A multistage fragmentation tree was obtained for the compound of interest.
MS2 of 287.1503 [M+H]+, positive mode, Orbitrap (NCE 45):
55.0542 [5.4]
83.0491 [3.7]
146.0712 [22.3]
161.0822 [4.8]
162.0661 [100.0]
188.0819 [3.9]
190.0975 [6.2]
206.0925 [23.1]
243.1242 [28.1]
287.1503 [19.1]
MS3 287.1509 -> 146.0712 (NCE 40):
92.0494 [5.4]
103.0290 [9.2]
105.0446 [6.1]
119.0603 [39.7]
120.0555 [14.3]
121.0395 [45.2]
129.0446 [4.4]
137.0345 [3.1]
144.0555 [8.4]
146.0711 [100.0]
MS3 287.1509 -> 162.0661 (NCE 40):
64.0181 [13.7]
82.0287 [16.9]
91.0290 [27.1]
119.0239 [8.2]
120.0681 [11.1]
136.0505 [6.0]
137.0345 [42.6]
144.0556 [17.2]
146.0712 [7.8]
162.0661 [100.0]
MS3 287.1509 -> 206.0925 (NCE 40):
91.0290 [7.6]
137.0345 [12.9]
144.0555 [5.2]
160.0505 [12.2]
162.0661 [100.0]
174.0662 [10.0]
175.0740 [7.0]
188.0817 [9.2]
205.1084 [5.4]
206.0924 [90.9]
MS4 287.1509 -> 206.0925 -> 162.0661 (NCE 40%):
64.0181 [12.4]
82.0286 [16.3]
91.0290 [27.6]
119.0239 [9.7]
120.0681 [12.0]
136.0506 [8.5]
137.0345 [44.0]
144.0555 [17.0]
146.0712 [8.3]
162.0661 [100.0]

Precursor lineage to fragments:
C15H19N4O2+ -(C7H11NO2)-> C8H8N3+
Q: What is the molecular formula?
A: C15H18N4O2
Q: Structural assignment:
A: c1(-c2noc(C3(C)CC3)n2)ccnc(N2CCOCC2)c1
